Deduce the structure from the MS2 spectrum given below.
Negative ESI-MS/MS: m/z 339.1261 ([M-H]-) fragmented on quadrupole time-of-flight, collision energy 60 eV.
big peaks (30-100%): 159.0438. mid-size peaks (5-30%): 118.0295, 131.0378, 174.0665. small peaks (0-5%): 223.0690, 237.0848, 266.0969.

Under [M-H]-, neutral M equals 339.1261 + 1.0073 = 340.1334 Da.
Elemental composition C18H17FN4O2 (-0.5 ppm, RDBE 12), picked from 58 formulas within 10 ppm.
Annotated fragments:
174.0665 C9H8N3O-, loss of C9H8FNO
118.0295 C7H4NO-, loss of C11H12FN3O
The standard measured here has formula C18H17FN4O2 and structure Cc1ccc(NC(=O)COc2ccc(-c3ncnn3C)cc2)cc1F.
